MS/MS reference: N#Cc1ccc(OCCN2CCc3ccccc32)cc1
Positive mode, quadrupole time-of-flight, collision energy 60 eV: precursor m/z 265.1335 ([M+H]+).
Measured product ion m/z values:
118.065	100
91.055	22
130.066	16
117.058	9
77.039	5
103.055	3
79.055	2
CCS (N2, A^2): 168.9
